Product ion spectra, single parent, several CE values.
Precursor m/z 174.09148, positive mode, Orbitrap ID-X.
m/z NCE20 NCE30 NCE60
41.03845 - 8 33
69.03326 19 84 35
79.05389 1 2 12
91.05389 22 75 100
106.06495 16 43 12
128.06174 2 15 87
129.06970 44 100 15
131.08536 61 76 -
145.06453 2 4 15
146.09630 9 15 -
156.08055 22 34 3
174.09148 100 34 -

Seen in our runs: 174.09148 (C11H12NO+) tops the low-energy scan, 91.05389 (C7H7+) tops the high-energy scan.
Precursor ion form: [M+H-H2O]+
Propose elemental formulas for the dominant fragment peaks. 156.08055 C11H10N+, 146.09630 C10H12N+, 145.06453 C10H9O+, 131.08536 C10H11+, 129.06970 C10H9+, 128.06174 C10H8+, 106.06495 C7H8N+, 91.05389 C7H7+
Formula: C11H13NO2
Q: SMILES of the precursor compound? O=C(O)C1CCNC1c1ccccc1
